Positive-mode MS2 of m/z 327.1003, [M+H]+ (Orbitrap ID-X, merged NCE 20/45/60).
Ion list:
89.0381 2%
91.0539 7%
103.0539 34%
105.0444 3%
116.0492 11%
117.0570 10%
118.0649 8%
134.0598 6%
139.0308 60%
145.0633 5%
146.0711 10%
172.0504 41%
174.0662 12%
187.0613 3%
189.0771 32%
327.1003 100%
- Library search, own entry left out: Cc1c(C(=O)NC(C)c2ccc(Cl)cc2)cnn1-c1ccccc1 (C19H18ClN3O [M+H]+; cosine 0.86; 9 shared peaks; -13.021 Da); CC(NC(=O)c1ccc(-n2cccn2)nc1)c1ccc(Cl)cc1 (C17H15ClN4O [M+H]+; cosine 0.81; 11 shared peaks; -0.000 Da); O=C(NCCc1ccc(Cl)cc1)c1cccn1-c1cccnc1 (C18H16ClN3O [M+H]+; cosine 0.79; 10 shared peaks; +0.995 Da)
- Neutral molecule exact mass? 326.0934
- Which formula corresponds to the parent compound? C17H15ClN4O
- Are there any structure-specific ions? 91.0539 = benzyl/tropylium
- Enter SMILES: CC(NC(=O)c1cn[nH]c1-c1cccnc1)c1ccc(Cl)cc1
